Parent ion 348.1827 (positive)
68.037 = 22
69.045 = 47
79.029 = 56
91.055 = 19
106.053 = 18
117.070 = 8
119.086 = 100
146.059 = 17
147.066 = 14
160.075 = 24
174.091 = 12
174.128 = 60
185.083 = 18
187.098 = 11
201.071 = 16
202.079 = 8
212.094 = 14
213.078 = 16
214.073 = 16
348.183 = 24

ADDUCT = [M+H]+
NEUTRAL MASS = 347.1746
CANDIDATE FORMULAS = C20H21N5O (+2.3 ppm), C16H29NO5S (-3.5 ppm), C12H25F4N5S (-3.6 ppm), C9H27ClFN9S (-8.2 ppm); 39 CHNOPSFCl formulas within 10 ppm
FORMULA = C20H21N5O
FRAGMENTS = 174.128 C12H16N+; 119.086 C9H11+; 79.029 C4H3N2+
DIAGNOSTIC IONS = 91.055 = benzyl/tropylium
RDBE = 13
SMILES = c1cc(CC)ccc1CN(C(=O)c1ccc(-n2ccnc2)nn1)C1CC1
INSTRUMENT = Bruker timsTOF Pro 2
COLLISION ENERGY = 40 eV
CCS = 196.8
